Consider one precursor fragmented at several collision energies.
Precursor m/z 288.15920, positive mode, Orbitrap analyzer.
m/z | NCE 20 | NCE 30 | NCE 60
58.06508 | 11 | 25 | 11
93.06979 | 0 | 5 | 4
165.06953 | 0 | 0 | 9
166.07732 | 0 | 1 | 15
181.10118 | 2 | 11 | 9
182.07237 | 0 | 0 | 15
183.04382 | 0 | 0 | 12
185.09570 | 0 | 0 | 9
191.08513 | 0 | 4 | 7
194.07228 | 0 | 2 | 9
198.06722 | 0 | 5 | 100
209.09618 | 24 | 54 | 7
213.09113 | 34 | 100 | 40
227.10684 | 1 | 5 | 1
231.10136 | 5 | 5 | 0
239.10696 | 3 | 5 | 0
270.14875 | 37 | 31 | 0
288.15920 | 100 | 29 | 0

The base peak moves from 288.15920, C17H22NO3+, at the lowest energy to 198.06722, C13H10O2+, at the highest.
The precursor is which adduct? [M+H]+. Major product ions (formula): 270.14875 C17H20NO2+, 213.09113 C14H13O2+, 209.09618 C15H13O+, 198.06722 C13H10O2+, 183.04382 C12H7O2+, 182.07237 C13H10O+, 181.10118 C14H13+, 166.07732 C13H10+. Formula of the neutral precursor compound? C17H21NO3. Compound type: Alkaloids and derivatives > Amaryllidaceae alkaloids > Galanthamine-type amaryllidaceae alkaloids. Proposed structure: COc1ccc2c3c1OC1CC(O)C=CC31CCN(C)C2. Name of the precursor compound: Epigalantamine.
